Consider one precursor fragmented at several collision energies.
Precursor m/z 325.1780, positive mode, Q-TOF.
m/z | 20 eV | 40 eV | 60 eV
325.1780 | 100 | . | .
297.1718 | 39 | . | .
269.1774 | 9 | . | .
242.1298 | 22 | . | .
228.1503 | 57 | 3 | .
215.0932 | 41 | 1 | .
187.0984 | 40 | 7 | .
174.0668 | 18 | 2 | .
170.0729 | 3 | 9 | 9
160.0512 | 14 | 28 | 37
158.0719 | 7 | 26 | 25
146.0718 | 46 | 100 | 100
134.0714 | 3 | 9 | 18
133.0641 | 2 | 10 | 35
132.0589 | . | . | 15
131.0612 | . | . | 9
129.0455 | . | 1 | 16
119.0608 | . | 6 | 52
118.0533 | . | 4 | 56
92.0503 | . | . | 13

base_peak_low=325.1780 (C17H21N6O+); base_peak_high=146.0718 (C8H8N3+)
{"adduct": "[M+H]+", "formula": "C17H20N6O", "smiles": "O=C(Cn1ccnn1)Nc1nc2ccccc2n1C1CCCCC1", "name": "N-(1-cyclohexyl-1H-1,3-benzodiazol-2-yl)-2-(1H-1,2,3-triazol-1-yl)acetamide"}
